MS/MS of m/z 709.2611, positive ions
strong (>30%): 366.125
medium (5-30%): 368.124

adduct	[2M+Na]+
formula	C18H21N3O2S
instrument	Bruker timsTOF Pro 2
collision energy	60 eV
ccs	259.2
